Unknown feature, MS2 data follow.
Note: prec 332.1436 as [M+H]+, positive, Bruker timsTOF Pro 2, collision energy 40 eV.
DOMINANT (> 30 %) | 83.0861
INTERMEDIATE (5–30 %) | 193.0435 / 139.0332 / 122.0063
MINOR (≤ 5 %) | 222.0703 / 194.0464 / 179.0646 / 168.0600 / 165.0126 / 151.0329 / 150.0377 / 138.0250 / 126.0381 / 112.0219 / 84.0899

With [M+H]+ as the ion type, we get M = 332.1436 - 1.0073 = 331.1363.
There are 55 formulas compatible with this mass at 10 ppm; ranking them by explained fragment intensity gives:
C14H22FN3O3S -0.8 ppm, 96%
C17H21N3O2S +2.6 ppm, 96%
C12H22ClN7S +5.2 ppm, 96%
C10H18FN9OS +7.3 ppm, 96%
C10H21N9S2 +0.6 ppm, 85%
C17H21N3O2S and C12H22ClN7S explain the fragments about equally well. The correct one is C17H21N3O2S (+2.6 ppm, RDBE 9).
Identify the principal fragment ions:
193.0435 C9H9N2OS+, loss of C8H13NO
151.0329 C7H7N2S+, loss of C10H15NO2
139.0332 C6H7N2S+, loss of C11H15NO2
83.0861 C6H11+, loss of C11H11N3O2S
Annotation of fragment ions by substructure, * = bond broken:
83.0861 *C1CCCCC1
This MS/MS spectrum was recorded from Cc1cscc1-c1noc(C2CN(C(=O)C3CCCCC3)C2)n1, which has the formula C17H21N3O2S.
